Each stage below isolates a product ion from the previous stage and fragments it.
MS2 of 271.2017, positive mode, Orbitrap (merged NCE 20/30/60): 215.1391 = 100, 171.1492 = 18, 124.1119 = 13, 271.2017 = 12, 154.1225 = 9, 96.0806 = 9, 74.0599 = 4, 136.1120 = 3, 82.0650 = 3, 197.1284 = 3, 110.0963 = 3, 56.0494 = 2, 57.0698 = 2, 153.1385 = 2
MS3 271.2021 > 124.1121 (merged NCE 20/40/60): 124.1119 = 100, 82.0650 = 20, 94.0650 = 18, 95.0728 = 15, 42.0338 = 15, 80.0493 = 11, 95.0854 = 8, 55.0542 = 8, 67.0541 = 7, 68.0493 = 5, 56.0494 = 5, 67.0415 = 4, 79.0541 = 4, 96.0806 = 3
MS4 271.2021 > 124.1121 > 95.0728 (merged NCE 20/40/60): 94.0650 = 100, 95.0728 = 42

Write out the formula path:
C14H27N2O3+ -(C6H13NO3)-> C8H14N+ -(C2H5)-> C6H9N+
Question: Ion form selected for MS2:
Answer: [M+H]+
Question: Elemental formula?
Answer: C14H26N2O3
Question: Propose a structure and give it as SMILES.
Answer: CC1OCC2(CCNCC2)C1NC(=O)OC(C)(C)C
